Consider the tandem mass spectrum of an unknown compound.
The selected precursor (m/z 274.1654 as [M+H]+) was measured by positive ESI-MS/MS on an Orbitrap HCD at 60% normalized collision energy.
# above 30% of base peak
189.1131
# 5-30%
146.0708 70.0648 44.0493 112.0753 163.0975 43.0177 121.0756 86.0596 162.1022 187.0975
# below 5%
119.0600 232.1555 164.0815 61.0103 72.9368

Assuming [M+H]+, subtracting the adduct gives 274.1654 - 1.0073 = 273.1581 Da for the neutral.
5 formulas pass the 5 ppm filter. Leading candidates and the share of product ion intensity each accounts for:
C9H19F4N5 +1.7 ppm, 20%
C13H23NO5 +1.8 ppm, 30%
C14H19N5O -3.1 ppm, 98%
Only C14H19N5O explains m/z 146.0708, assigning it to C8H8N3+; C13H23NO5 does not.
The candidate C14H19N5O wins on explained fragment intensity; error -3.1 ppm, RDBE 8.
With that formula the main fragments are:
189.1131 C10H13N4+, loss of C4H7NO
146.0708 C8H8N3+, loss of C6H12N2O
112.0753 C6H10NO+, loss of C8H10N4
70.0648 C4H8N+, loss of C10H12N4O
44.0493 C2H6N+, loss of C12H14N4O
Fragments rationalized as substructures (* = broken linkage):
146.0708 *c1ncnc2[nH]c(C)c(C)c12
112.0753 *CCN(CC*)C(C)=O
Spectrum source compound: CC(=O)N1CCN(c2ncnc3[nH]c(C)c(C)c23)CC1, C14H19N5O.
